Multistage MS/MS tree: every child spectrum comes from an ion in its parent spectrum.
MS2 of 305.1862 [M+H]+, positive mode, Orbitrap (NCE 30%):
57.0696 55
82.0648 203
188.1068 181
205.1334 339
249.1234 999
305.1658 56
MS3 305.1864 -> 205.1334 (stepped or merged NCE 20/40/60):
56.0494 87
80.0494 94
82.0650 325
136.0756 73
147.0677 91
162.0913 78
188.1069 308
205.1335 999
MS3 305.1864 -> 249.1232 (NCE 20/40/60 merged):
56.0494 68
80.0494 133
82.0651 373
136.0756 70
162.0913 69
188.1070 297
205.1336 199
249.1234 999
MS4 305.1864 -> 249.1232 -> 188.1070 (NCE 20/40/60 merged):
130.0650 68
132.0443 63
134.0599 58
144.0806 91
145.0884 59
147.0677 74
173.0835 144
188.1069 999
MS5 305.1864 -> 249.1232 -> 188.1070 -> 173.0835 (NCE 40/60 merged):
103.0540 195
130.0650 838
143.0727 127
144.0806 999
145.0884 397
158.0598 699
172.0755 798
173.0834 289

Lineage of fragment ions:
C17H25N2O3+ -(C5H8O2)-> C12H17N2O+
C17H25N2O3+ -(C4H8)-> C13H17N2O3+ -(CH3NO2)-> C12H14NO+ -(CH3)-> C11H11NO+
{"formula": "C17H24N2O3", "smiles": "C12CC(CN1c1cccc(OC)c1)N(C(=O)OC(C)(C)C)C2"}
